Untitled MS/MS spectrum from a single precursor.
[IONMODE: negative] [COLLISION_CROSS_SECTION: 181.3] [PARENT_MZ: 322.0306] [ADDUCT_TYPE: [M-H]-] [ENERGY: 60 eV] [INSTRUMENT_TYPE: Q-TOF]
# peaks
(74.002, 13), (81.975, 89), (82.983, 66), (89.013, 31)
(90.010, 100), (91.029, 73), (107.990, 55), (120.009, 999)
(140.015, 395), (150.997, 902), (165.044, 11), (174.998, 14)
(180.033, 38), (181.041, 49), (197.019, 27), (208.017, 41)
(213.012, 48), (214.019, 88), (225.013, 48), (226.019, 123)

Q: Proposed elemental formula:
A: C13H10FN3O4S
Q: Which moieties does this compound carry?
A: amide, nitro, benzene ring, thiazole, aryl fluoride
Q: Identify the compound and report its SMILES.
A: O=C(Nc1nc2c(s1)COCC2)c1ccc([N+](=O)[O-])cc1F
Q: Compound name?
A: 2-fluoro-4-nitro-N-{4H,6H,7H-pyrano[4,3-d][1,3]thiazol-2-yl}benzamide
